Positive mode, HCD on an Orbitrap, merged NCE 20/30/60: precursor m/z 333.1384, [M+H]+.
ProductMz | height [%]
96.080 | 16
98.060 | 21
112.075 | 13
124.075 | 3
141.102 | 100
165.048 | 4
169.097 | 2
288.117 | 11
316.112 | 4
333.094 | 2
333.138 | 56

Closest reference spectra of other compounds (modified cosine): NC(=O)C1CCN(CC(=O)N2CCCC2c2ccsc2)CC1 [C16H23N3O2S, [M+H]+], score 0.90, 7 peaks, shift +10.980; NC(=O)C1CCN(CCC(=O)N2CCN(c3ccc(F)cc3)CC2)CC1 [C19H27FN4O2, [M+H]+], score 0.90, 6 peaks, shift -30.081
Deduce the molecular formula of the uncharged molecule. C16H20N4O2S
Note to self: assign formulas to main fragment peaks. 288.117 C15H18N3OS+; 141.102 C7H13N2O+; 112.075 C6H10NO+; 98.060 C5H8NO+; 96.080 C6H10N+
In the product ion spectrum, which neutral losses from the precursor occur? CH3NO (formamide (or NH3 + CO)) to 288.117
Suggested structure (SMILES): c12ccc(C)cc1sc(NC(=O)CN1CCC(C(N)=O)CC1)n2
